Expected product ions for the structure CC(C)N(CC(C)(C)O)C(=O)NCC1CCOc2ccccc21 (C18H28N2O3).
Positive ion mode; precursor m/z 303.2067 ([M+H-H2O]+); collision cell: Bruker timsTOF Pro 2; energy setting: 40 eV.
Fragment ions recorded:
70.066:13[C4H8N+] 72.081:100[C4H10N+] 91.055:65[C7H7+] 98.061:30[C5H8NO+] 107.050:12[C7H7O+] 114.128:98[C7H16N+] 117.070:3[C9H9+] 119.050:3[C8H7O+] 119.086:21[C9H11+] 129.070:3[C10H9+] 132.059:15[C9H8O+] 147.081:59[C10H11O+] 172.076:4[C11H10NO+] 190.086:7[C11H12NO2+]
Collision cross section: 169.8
